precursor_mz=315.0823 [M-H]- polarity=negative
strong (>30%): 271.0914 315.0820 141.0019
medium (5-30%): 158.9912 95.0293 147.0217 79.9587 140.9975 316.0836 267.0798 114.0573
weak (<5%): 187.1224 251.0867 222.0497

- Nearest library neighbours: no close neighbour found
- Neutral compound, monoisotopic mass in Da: 316.0893
- Possible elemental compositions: C13H17FN2O4S (+0.9 ppm), C10H18F2N2O5S (-2.8 ppm), C16H16F4S (-4.1 ppm); 66 CHNOPSFCl formulas within 10 ppm
- Best-fit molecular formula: C13H17FN2O4S
- What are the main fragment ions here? 271.0914 C12H16FN2O2S-; 267.0798 C12H15N2O3S-; 141.0019 C6H5O2S-; 114.0573 C5H8NO2-; 79.9587 O3S-
- Please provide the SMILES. CC(C(=O)O)N1CCN(S(=O)(=O)c2ccccc2F)CC1
- Identify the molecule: 2-[4-(2-fluorobenzenesulfonyl)piperazin-1-yl]propanoic acid
- MS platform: Bruker timsTOF Pro 2
- Which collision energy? stepped 20/40/60 eV
- Collision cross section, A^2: 173.2
